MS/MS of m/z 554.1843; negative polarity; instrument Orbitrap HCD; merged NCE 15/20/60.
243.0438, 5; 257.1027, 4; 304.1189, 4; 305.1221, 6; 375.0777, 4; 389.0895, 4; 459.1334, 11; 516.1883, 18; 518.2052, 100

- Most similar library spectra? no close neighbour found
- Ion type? [M+Cl]-
- Formula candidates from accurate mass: C27H30ClN7O2 (-0.1 ppm), C21H37ClF3N3O4S (+0.7 ppm), C22H38ClF3NO5P (+4.0 ppm); 154 CHNOPSFCl formulas within 5 ppm
- Elemental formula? C27H30ClN7O2
- Which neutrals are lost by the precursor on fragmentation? ClH (hydrogen chloride) to 518.2052
- Substructures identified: amide; methoxy; tertiary amine; aniline nitrogen; benzene ring; indole; pyrimidine
- Enter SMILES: C=CC(=O)Nc1cc(Nc2ncc(Cl)c(-c3c[nH]c4ccccc34)n2)c(OC)cc1N(C)CCN(C)C
- Common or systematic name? Mutant EGFR inhibitor
